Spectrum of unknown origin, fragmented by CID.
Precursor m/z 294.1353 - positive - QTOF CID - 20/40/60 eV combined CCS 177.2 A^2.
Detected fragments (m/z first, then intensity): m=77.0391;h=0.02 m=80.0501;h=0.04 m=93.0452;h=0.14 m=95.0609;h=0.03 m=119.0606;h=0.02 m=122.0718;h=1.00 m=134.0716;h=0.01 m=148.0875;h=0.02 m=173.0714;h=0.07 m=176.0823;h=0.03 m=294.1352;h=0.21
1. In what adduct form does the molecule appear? [M+H]+
2. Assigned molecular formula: C16H15N5O
3. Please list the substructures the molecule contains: aniline nitrogen; benzene ring; pyrimidine
4. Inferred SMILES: Cc1ccnc(N2CC(c3nc(-c4ccccc4)no3)C2)n1
